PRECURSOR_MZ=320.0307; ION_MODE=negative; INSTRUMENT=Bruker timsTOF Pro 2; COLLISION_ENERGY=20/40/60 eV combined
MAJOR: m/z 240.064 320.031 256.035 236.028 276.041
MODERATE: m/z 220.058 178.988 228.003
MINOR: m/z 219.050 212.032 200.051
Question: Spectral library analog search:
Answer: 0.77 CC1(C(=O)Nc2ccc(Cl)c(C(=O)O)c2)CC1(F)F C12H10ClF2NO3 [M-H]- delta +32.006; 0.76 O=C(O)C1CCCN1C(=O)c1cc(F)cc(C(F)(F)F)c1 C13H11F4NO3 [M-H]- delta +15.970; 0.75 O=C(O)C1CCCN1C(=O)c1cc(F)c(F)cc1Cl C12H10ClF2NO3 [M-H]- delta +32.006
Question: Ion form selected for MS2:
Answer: [M-H]-
Question: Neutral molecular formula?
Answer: C13H11ClF3NO3
Question: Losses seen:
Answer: CO2 (carbon dioxide) to 276.041
Question: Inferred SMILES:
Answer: O=C(O)C1CCCN1C(=O)c1cc(Cl)cc(C(F)(F)F)c1
